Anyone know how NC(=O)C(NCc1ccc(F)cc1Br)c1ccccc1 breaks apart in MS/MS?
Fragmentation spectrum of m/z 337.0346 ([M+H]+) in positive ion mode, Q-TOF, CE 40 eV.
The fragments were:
strong (>30%): 186.9558
medium (5-30%): 106.0660 108.0377
